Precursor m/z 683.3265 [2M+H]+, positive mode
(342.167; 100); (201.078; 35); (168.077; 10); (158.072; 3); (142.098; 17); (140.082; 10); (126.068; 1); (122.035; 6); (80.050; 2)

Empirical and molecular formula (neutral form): C16H19N7O2. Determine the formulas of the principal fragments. 342.167 C16H20N7O2+; 201.078 C10H9N4O+; 168.077 C7H10N3O2+; 142.098 C6H12N3O+; 140.082 C6H10N3O+. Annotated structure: O=C(Nc1ccn(Cc2ccncc2)n1)N1CCN2C(=O)NCC2C1. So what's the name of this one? 3-oxo-N-{1-[(pyridin-4-yl)methyl]-1H-pyrazol-3-yl}-octahydroimidazo[1,5-a]pyrazine-7-carboxamide. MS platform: Bruker timsTOF Pro 2. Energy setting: stepped 20/40/60 eV. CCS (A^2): 239.0.
